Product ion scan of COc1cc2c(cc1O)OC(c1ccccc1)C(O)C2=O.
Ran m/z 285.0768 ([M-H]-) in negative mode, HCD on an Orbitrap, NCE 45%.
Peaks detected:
# intermediate (5 to 30%)
224.047 270.052
# dominant (over 30%)
94.006 122.001 123.008 124.016 149.996 151.003 152.011 178.999
